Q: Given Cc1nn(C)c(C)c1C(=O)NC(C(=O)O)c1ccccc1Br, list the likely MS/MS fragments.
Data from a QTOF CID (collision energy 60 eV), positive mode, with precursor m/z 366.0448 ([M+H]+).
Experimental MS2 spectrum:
<peak_mz>77.0393 78.0471 89.0383 90.0461 96.0449 109.0761 110.0837 111.0918 122.0482 134.0367 135.0561 137.0712 168.9655 183.9757 197.1073 240.1140</peak_mz>
<rel_int>6 10 7 10 7 18 29 69 19 67 11 100 40 12 9 8</rel_int>
<label>"C6H5+" "C6H6+" "C7H5+" "C7H6+" "" "C6H9N2+" "C6H10N2+" "C6H11N2+" "C6H6N2O+" "C6H4N3O+" "C7H7N2O+" "C7H9N2O+" "C7H6Br+" "C7H7BrN+" "" "C14H14N3O+"</label>
